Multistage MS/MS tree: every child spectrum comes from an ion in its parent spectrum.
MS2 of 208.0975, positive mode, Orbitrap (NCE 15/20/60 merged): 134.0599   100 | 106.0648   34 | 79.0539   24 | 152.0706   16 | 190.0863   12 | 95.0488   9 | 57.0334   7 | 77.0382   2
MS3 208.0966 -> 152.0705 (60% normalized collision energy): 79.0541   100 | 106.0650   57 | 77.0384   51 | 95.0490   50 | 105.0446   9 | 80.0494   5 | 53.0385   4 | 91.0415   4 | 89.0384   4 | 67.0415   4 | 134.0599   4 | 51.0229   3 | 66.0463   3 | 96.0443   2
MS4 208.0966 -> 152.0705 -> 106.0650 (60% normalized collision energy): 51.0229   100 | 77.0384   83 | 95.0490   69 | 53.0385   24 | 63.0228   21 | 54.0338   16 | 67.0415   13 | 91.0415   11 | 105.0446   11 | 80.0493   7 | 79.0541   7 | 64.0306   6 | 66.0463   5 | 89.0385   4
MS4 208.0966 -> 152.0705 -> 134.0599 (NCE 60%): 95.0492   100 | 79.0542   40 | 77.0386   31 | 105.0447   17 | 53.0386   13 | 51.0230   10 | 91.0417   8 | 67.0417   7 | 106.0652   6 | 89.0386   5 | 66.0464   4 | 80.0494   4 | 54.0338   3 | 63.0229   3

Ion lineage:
C11H14NO3+ -(C3H4O)-> C8H10NO2+ -(CH2O2)-> C7H8N+
C11H14NO3+ -(C3H4O)-> C8H10NO2+ -(H2O)-> C8H8NO+
Q: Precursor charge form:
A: [M+H]+
Q: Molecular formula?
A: C11H13NO3
Q: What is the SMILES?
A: CCC(=O)Nc1ccc(C)cc1C(=O)O
